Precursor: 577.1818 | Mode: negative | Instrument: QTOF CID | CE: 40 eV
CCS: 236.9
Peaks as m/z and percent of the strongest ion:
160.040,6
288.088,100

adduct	[2M-H]-
formula	C15H15NO5
fragments	288.088 C15H14NO5-; 160.040 C9H6NO2-
groups	carboxylic acid; amide; alcohol; benzene ring; piperidine; furan
smiles	c1ccc2occ(C(=O)N3CCC(O)(C(=O)O)CC3)c2c1
